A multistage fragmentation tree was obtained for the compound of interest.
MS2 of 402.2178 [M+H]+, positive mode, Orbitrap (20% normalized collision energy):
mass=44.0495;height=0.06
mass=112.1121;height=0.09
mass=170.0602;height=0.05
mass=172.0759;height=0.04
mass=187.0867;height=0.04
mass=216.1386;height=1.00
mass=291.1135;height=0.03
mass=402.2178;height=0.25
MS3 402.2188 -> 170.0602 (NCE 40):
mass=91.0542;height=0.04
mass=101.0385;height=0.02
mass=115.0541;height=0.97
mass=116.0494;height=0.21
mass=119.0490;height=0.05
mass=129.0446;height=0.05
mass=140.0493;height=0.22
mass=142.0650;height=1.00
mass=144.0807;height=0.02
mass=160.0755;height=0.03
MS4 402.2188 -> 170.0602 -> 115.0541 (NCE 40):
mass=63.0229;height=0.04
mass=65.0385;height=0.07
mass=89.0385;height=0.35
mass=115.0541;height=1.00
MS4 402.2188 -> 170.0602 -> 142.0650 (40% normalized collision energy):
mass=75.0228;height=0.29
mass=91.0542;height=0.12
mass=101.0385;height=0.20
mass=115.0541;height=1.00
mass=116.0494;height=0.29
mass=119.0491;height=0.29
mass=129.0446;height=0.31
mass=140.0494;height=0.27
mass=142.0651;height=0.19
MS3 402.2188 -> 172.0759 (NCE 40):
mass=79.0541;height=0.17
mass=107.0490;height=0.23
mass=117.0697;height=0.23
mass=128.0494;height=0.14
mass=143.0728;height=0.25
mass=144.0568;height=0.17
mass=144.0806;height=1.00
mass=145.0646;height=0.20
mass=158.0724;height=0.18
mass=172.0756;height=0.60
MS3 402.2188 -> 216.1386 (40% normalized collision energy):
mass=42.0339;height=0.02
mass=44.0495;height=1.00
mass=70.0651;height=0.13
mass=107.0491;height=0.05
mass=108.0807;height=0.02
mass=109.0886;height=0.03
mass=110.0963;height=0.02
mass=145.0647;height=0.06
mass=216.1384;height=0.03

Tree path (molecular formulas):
C25H28N3O2+ -(C14H20N2O)-> C11H8NO+ -(C2HNO)-> C9H7+
C25H28N3O2+ -(C14H20N2O)-> C11H8NO+ -(CO)-> C10H8N+
C25H28N3O2+ -(C14H18N2O)-> C11H10NO+
C25H28N3O2+ -(C11H10N2O)-> C14H18NO+
Question: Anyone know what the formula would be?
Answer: C25H27N3O2
Question: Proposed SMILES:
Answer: Cc1nc2ccccc2cc1C(=O)NC1CC2(CCN(C)CC2)Oc2ccccc21
